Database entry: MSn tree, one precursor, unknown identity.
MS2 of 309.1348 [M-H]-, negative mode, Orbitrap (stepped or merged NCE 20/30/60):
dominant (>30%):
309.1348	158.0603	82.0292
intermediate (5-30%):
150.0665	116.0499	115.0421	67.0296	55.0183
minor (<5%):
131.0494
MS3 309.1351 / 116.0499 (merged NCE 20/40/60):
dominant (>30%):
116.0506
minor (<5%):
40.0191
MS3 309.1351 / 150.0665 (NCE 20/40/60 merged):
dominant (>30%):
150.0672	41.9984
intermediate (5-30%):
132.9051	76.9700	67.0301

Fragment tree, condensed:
C17H17N4O2-, minus C9H11N3O2 gives C8H6N-
C17H17N4O2-, minus C10H9NO gives C7H8N3O-
Q: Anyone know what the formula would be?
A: C17H18N4O2
Q: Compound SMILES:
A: Cc1onc(-c2ccccc2)c1C(=O)NCCCn1ccnc1
Q: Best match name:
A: N-[3-(1H-imidazol-1-yl)propyl]-5-methyl-3-phenyl-1,2-oxazole-4-carboxamide
